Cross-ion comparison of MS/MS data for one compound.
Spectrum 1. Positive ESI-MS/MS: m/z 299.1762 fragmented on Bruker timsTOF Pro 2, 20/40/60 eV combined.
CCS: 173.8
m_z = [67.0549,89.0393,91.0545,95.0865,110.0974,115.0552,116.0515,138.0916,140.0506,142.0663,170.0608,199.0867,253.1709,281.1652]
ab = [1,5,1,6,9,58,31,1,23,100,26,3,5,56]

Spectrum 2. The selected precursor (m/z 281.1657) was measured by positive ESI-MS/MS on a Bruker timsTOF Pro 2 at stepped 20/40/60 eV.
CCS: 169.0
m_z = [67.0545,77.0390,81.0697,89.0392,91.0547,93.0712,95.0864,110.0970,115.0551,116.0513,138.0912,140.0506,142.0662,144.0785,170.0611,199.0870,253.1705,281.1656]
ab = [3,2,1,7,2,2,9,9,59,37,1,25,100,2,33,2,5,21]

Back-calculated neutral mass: 298.1689 from 299.1762 as [M+H]+; 298.1690 from 281.1657 as [M+H-H2O]+.
Q: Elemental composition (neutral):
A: C18H22N2O2
Q: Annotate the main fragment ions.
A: from the [M+H]+ precursor, 281.1652 C18H21N2O+; 170.0608 C11H8NO+; 142.0663 C10H8N+; 116.0515 C8H6N+; 115.0552 C9H7+
Q: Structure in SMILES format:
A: N#Cc1ccc(C2(C(=O)N3CCCC(C)(O)CC3)CC2)cc1
